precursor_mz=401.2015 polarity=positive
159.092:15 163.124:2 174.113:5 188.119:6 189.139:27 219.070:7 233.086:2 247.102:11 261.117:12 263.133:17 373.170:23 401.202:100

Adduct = [M+H]+
Candidate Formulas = C16H31F3N4S2 (0.0 ppm), C18H26F6N2O (-1.8 ppm), C21H28N4O2S (+2.3 ppm), C17H33FO7S (+2.8 ppm); 95 CHNOPSFCl formulas within 10 ppm
Formula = C21H28N4O2S
Precursor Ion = C21H29N4O2S+
Fragments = 373.170 C19H25N4O2S+, 263.133 C13H19N4S+, 261.117 C13H17N4S+, 247.102 C12H15N4S+
Smiles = CCN(CC)c1ccc(-c2nnc(SCC3CC4(CCC4)C(=O)O3)n2C)cc1
Instrument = Bruker timsTOF Pro 2
Collision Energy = stepped 20/40/60 eV
Ccs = 201.0
